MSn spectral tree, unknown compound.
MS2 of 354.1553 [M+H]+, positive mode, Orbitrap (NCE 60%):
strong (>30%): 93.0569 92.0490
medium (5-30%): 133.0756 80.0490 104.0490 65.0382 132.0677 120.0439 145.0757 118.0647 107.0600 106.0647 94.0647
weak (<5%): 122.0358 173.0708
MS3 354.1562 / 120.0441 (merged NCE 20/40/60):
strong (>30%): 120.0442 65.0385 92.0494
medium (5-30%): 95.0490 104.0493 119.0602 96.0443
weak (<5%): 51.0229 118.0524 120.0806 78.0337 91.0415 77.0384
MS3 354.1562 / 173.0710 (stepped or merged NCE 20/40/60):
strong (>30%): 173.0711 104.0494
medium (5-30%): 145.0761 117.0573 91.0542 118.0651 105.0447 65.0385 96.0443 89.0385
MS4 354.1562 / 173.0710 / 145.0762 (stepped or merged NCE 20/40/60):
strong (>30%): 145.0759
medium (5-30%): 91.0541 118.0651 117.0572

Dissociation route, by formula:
C18H20N5O3+, minus C11H14N4O2 gives C7H6NO+
FORMULA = C18H19N5O3
SMILES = COc1cc(NC(=O)c2nnn(Cc3ccncc3)c2C)cc(OC)c1
